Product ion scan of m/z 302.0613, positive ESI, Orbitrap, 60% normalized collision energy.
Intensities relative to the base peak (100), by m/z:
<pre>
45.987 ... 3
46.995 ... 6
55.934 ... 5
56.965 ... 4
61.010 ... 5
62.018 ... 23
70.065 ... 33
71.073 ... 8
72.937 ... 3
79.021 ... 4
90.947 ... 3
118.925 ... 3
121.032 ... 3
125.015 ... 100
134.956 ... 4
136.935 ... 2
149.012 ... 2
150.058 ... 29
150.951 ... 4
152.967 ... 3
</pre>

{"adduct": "[M+H]+", "neutral_mass": "301.0539", "formula": "C13H16ClNO3S", "rdbe": "6", "groups": "amide, sulfone, benzene ring, pyrrolidine, aryl chloride", "smiles": "CS(=O)(=O)C1CCN(C(=O)Cc2ccccc2Cl)C1"}
